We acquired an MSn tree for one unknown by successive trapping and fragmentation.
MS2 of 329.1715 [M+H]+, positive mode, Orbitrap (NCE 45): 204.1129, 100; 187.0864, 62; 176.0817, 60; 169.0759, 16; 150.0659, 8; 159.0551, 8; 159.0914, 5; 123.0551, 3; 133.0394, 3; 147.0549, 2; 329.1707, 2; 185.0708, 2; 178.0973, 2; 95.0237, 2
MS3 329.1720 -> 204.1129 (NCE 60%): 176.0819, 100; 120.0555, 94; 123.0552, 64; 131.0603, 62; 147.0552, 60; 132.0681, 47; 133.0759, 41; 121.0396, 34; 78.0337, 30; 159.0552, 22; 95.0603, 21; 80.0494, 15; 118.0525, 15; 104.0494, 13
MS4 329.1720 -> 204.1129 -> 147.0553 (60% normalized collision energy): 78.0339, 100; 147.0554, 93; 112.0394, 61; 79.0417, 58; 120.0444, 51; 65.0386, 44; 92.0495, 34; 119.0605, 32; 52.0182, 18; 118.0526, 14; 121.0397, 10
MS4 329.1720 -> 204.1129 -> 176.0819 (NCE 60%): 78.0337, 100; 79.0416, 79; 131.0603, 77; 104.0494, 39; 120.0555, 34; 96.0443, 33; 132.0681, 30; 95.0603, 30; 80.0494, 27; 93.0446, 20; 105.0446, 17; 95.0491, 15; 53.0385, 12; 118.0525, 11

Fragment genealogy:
C16H21N6O2+ -(C5H7N3O)-> C11H14N3O+ -(C3H7N)-> C8H7N2O+
C16H21N6O2+ -(C5H7N3O)-> C11H14N3O+ -(C2H4)-> C9H10N3O+
{"formula": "C16H20N6O2", "smiles": "CNC(=O)c1ccn(C2CCCN(c3ccncc3C(N)=O)C2)n1"}
